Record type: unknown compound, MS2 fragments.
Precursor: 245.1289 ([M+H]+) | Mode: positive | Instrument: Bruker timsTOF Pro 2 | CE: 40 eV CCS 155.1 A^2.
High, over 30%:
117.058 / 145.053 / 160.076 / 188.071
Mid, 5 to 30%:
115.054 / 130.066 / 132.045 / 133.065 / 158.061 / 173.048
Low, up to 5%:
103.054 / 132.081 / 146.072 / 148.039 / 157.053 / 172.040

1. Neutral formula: C14H16N2O2
2. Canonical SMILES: c1cc(OC)cc2cc(CNC3CC3)c(O)nc12
